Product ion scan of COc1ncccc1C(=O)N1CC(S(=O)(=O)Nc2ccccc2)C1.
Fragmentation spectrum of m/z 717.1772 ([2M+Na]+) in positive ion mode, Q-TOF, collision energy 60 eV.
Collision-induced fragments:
30-100%: 370.083
5-30%: 132.079 / 136.040 / 172.074
